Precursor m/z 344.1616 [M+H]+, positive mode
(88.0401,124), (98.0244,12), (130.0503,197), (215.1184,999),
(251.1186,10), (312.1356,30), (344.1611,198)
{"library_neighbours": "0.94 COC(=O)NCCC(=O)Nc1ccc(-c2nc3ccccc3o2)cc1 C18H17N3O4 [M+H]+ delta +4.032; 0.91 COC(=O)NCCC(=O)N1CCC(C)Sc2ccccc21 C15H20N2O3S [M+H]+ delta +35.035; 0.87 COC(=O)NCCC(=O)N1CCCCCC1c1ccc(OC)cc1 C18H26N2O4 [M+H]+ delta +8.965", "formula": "C18H21N3O4", "fragments": "312.1356 C17H18N3O3+, 215.1184 C13H15N2O+, 130.0503 C5H8NO3+, 88.0401 C3H6NO2+", "neutral_losses": "CH4O (methanol) to 312.1356", "groups": "amide, methoxy, carbamate, benzene ring, pyridine", "smiles": "COC(=O)NCCC(=O)Nc1cccnc1Oc1cccc(C)c1C", "instrument": "Bruker timsTOF Pro 2", "collision_energy": "20 eV", "ccs": "181.9"}
